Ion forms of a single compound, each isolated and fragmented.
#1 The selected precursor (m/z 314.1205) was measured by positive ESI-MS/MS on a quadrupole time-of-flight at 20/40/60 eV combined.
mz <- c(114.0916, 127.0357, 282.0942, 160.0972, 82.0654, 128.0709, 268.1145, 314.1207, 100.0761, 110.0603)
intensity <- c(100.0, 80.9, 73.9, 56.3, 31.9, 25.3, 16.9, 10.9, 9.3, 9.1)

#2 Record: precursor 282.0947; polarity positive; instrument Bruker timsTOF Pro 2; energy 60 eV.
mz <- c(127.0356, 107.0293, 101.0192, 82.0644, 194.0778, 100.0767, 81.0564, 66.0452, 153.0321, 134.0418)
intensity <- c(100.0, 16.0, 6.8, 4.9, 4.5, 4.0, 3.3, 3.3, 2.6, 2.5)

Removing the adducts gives 313.1132 from 314.1205 as [M+H]+; 313.1136 from 282.0947 as [M+H-CH3OH]+.
- Formula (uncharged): C15H17F2NO4
- Key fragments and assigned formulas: from the [M+H]+ precursor, 282.0942 C14H14F2NO3+; 160.0972 C7H14NO3+; 127.0357 C7H5F2+; 114.0916 C6H12NO+; 82.0654 C5H8N+
- What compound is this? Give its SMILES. COCC1(C(=O)O)CCCN1C(=O)Cc1c(F)cccc1F
